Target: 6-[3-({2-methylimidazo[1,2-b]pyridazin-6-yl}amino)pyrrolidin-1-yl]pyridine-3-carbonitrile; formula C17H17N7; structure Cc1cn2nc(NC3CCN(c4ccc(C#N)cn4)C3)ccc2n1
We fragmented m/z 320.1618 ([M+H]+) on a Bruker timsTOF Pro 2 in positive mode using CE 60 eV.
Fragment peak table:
187.099 [0.11] [C10H11N4+], 175.098 [0.09] [C9H11N4+], 172.088 [0.31] [C10H10N3+], 170.072 [0.15] [C10H8N3+], 157.064 [0.30] [C9H7N3+], 156.057 [0.20] [C9H6N3+], 149.083 [0.65] [C7H9N4+], 144.057 [0.12] [C8H6N3+], 143.061 [0.09] [C9H7N2+], 134.072 [0.25] [C7H8N3+], 133.065 [0.13] [C7H7N3+], 132.056 [0.39] [C7H6N3+], 130.041 [0.14] [C7H4N3+], 122.072 [0.12], 107.061 [0.11] [C6H7N2+], 105.045 [0.11] [C6H5N2+], 103.030 [1.00] [C6H3N2+], 81.046 [0.13] [C4H5N2+]
CCS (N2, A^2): 185.8
